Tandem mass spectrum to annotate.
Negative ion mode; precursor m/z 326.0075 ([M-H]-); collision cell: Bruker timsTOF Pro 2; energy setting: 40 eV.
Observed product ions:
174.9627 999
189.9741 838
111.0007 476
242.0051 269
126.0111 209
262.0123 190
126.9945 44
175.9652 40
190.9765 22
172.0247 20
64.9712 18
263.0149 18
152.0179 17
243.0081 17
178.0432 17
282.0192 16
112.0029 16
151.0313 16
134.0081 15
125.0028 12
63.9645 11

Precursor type [M-H]-; M(neutral) = 326.0075 + 1.0073 = 327.0148 Da.
Of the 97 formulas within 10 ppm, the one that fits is C11H12ClF2NO4S (+1.3 ppm, RDBE 5).
Interpreting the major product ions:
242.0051 C10H9ClNO2S-, loss of CH2F2O2
189.9741 C6H5ClNO2S-, loss of C5H6F2O2
174.9627 C6H4ClO2S-, loss of C5H7F2NO2
126.9945 C6H4ClO-, loss of C5H7F2NO3S
111.0007 C6H4Cl-, loss of C5H7F2NO4S
Candidate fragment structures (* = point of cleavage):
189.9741 *NS(=O)(=O)c1ccc(*)cc1Cl
174.9627 *c1ccc(S(*)(=O)=O)c(Cl)c1
111.0007 *c1ccc(*)c(Cl)c1
Assigned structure CCC(F)(F)CNS(=O)(=O)c1ccc(C(=O)O)cc1Cl; molecular formula C11H12ClF2NO4S.
Be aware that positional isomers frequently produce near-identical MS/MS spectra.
